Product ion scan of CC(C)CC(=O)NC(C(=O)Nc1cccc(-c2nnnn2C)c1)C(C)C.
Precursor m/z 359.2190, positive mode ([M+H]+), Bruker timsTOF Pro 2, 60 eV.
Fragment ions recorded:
peak_mz:72.0816, y:999 | peak_mz:85.0651, y:115 | peak_mz:92.0467, y:30 | peak_mz:92.0520, y:29 | peak_mz:117.0574, y:31 | peak_mz:118.0533, y:165 | peak_mz:119.0604, y:257 | peak_mz:132.0799, y:37 | peak_mz:133.0770, y:588 | peak_mz:134.0909, y:27 | peak_mz:157.0842, y:36 | peak_mz:159.0536, y:83 | peak_mz:176.0920, y:48 | peak_mz:202.0745, y:31 | peak_mz:230.1414, y:93
